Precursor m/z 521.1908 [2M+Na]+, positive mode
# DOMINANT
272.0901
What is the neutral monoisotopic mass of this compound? 249.1001. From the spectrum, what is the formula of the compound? C13H15NO4. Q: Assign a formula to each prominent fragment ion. 272.0901 C13H15NNaO4+. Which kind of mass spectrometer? Bruker timsTOF Pro 2. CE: 20 eV. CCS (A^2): 223.4.
